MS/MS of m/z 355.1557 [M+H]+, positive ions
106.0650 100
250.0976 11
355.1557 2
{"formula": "C22H18N4O", "groups": "amide, benzene ring, pyridine", "smiles": "O=C(NCCc1ccncc1)c1cc(-c2ccccn2)nc2ccccc12", "name": "2-(pyridin-2-yl)-N-[2-(pyridin-4-yl)ethyl]quinoline-4-carboxamide", "instrument": "Orbitrap ID-X", "collision_energy": "NCE 30"}
